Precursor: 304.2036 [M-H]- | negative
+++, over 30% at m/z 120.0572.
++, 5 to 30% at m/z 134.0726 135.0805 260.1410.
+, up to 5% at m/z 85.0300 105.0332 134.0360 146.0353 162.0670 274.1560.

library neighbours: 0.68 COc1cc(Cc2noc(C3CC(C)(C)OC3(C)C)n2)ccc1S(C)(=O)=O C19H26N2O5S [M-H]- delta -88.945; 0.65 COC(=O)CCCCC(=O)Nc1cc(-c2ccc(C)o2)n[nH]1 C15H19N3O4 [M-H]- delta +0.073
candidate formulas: C10H27N9S (-0.4 ppm), C17H27N3O2 (+1.8 ppm), C15H32NO3P (-3.6 ppm), C16H32ClNO2 (-4.2 ppm), C10H24FN9O (+6.9 ppm); 9 CHNOPSFCl formulas within 10 ppm
formula: C17H27N3O2
precursor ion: C17H26N3O2-
rdbe: 6
smiles: CCN(CC)c1ccc(NC(=O)C2CCOC2C(C)C)cn1
name: N-[6-(diethylamino)pyridin-3-yl]-2-(propan-2-yl)oxolane-3-carboxamide
instrument: Bruker timsTOF Pro 2
collision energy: 60 eV
ccs: 184.8
